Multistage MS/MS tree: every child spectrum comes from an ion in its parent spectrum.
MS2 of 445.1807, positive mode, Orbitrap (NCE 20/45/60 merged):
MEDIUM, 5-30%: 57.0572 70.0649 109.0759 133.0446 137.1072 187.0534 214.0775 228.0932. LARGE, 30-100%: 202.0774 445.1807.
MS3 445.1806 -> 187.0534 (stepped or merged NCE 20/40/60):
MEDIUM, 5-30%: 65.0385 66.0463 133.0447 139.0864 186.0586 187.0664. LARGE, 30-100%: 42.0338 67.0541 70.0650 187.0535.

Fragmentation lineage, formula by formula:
C21H26FN6O2S+ -(C14H15FN4)-> C7H11N2O2S+
Adduct	[M+H]+
Formula	C21H25FN6O2S
Smiles	C1(N(C)S(=O)(=O)c2c(C)nn(CC)c2C)CN(c2ccc(-c3ccc(F)cc3)nn2)C1
